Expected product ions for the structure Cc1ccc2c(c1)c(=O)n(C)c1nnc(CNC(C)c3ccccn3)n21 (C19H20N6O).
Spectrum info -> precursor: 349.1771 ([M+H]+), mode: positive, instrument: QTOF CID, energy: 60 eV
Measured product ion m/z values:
78.0346 95
103.0548 41
104.0498 24
106.0657 999
116.0502 23
130.0658 143
135.0923 35
144.0449 24
146.0603 29
158.0606 71
159.0576 28
200.0702 21
215.0938 95
CCS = 183.5
